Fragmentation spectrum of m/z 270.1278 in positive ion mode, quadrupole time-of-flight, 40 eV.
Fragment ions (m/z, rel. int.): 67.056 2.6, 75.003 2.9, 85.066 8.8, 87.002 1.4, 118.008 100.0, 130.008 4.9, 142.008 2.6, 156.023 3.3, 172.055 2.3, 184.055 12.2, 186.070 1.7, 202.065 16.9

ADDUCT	[M+H]+
NEUTRAL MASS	269.1198
CANDIDATE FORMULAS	C12H19N3O2S (+2.7 ppm), C17H16FNO (-4.0 ppm), C8H19N3O7 (-6.6 ppm); 19 CHNOPSFCl formulas within 10 ppm
FORMULA	C12H19N3O2S
SMILES	C1COC(Cn2c(SC3CCCC3)n[nH]c2=O)C1
